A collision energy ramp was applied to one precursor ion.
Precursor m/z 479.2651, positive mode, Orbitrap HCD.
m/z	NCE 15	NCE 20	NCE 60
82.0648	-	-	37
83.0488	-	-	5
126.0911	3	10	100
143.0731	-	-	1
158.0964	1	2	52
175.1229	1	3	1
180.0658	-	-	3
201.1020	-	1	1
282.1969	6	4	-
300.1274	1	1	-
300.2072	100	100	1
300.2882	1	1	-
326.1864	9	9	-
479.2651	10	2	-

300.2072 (C18H26N3O+) dominates at low energy and 126.0911 (C7H12NO+) at high energy.
- Which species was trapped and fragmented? [M+H]+
- Neutral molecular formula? C27H34N4O4
- Please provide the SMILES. COC(=O)c1c(C)[nH]c(C(=O)N2CCC(CC(=O)NCCc3c[nH]c4ccc(C)cc34)CC2)c1C
